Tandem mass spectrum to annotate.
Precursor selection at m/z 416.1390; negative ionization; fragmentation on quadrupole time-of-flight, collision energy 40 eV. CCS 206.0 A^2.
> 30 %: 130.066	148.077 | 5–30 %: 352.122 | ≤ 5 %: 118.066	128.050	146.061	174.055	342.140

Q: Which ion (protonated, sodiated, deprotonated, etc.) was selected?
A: [M+HCOO]-
Q: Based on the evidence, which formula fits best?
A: C20H22ClN3O2
Q: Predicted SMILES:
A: O=C(NC1CCN(c2cccc(Cl)c2)C1)NC1c2ccccc2CC1O
